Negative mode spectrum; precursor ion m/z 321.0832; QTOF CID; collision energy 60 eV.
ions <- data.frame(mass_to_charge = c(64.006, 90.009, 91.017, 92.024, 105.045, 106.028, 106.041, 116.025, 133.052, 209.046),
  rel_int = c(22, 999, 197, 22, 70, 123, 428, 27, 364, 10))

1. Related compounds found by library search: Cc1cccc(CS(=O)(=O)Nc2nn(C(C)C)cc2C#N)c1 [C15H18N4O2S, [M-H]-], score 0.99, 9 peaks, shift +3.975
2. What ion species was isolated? [M-H]-
3. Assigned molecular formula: C14H15FN4O2S
4. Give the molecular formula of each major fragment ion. 133.052 C6H5N4-; 105.045 C6H5N2-; 90.009 C4N3-
5. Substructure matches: nitrile, sulfonamide, benzene ring, pyrazole, aryl fluoride
6. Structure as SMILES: CC(C)n1cc(C#N)c(NS(=O)(=O)Cc2ccccc2F)n1
7. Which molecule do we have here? N-[4-cyano-1-(propan-2-yl)-1H-pyrazol-3-yl]-1-(2-fluorophenyl)methanesulfonamide
